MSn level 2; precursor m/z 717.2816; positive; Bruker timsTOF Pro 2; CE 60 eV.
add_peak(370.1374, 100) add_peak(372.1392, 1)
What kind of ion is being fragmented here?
[2M+Na]+
Deduce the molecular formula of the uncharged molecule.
C18H22FN3OS
Sum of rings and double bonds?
9
